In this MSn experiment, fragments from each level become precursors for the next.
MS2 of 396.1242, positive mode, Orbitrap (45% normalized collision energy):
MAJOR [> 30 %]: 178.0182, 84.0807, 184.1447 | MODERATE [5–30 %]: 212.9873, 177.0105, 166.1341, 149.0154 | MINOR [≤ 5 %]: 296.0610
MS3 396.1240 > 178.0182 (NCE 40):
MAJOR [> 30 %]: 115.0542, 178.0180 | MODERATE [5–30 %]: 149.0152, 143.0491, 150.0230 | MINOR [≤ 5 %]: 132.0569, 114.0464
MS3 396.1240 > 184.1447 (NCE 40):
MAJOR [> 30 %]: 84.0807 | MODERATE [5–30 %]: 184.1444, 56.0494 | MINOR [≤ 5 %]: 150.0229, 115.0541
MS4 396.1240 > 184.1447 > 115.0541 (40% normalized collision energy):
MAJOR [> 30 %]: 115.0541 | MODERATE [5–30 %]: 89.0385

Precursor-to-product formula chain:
C19H24Cl2N3O2+ -(C10H6Cl2O)-> C9H18N3O+ -(H11N3O)-> C9H7+
Question: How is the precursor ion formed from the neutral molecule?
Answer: [M+H]+
Question: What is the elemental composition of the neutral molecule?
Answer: C19H23Cl2N3O2
Question: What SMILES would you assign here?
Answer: O=C(C1CC1c1ccc(Cl)cc1Cl)N1CCCC(N2CCNCC2=O)C1
